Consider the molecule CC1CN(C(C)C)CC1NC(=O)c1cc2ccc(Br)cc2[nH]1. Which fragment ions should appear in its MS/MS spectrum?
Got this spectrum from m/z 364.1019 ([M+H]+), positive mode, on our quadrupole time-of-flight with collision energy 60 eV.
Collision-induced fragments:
82.065: 0.07 | 84.081: 0.36 | 117.057: 0.05 | 143.037: 0.05 | 166.950: 1.00 | 193.961: 0.80 | 221.956: 0.93
